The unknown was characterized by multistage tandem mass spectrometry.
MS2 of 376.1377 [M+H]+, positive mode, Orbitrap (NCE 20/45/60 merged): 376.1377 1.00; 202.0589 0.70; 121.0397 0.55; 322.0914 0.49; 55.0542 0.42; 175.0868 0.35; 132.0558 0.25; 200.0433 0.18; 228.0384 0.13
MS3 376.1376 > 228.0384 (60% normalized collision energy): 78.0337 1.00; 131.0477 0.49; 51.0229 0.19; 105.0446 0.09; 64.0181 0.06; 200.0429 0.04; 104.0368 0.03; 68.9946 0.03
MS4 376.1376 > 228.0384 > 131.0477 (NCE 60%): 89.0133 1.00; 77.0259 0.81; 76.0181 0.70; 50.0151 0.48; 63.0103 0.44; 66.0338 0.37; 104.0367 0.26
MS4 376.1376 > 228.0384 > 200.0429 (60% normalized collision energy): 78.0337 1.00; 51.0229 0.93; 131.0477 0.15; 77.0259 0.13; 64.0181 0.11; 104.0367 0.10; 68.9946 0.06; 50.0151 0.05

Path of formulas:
C18H17F3N5O+ -(C9H12N2)-> C9H5F3N3O+ -(C2F3O)-> C7H5N3+
C18H17F3N5O+ -(C9H12N2)-> C9H5F3N3O+ -(CO)-> C8H5F3N3+
{"formula": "C18H16F3N5O", "smiles": "n1cccc(N(CC2CC2)C(=O)c2cncc3nc(C(F)(F)F)n(C)c23)c1"}
